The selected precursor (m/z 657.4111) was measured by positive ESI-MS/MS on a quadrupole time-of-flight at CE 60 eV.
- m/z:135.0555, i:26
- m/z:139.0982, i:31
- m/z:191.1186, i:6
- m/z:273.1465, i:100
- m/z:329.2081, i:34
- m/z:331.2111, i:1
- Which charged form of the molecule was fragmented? [2M+H]+
- Formula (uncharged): C17H24N6O
- Fragment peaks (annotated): 329.2081 C17H25N6O+; 273.1465 C13H17N6O+; 191.1186 C11H15N2O+; 139.0982 C6H11N4+; 135.0555 C7H7N2O+
- Sum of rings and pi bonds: 9
- Predicted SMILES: Cc1nnc2n1CCN(C(=O)c1cc(C3CC3)nn1C(C)(C)C)C2
